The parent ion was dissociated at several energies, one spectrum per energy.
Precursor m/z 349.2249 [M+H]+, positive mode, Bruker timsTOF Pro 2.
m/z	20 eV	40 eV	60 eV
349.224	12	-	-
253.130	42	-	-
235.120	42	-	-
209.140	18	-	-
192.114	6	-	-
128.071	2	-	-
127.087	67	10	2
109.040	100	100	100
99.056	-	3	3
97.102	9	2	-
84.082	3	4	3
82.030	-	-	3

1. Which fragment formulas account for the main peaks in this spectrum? 253.130 C11H17N4O3+, 235.120 C11H15N4O2+, 209.140 C10H17N4O+, 127.087 C6H11N2O+, 109.040 C5H5N2O+
2. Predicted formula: C18H28N4O3
3. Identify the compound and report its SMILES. Cn1cc(C(=O)NC2CCN(C(=O)OCC3CCCCC3)CC2)cn1
